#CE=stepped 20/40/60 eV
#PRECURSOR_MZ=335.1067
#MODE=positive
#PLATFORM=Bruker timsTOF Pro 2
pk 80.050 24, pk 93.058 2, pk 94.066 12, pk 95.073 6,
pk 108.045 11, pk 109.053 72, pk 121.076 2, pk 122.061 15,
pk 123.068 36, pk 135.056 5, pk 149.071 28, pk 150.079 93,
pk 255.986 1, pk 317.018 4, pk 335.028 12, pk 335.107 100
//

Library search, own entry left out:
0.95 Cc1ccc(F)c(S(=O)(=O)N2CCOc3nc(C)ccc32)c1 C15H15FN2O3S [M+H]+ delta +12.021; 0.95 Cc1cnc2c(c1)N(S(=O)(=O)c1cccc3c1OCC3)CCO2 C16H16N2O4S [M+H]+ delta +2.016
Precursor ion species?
[M+H]+
Elemental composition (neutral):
C16H18N2O4S
Peak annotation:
150.079 C8H10N2O+, 149.071 C8H9N2O+, 123.068 C7H9NO+, 122.061 C7H8NO+, 109.053 C6H7NO+, 108.045 C6H6NO+, 94.066 C6H8N+, 80.050 C5H6N+
Top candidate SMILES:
COc1ccc(C)cc1S(=O)(=O)N1CCOc2nc(C)ccc21
